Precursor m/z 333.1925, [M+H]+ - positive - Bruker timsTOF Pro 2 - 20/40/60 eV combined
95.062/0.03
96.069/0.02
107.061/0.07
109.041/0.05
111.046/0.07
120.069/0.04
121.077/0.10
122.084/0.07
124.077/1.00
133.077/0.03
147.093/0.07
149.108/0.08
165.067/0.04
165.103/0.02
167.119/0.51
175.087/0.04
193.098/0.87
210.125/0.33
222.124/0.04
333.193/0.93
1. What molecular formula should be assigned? C17H24N4O3
2. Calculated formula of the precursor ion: C17H25N4O3+
3. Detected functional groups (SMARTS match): amide; imidazole
4. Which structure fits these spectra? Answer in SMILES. CCc1nc(C)c(CNC(=O)C2CCCOC2c2nccn2C)o1
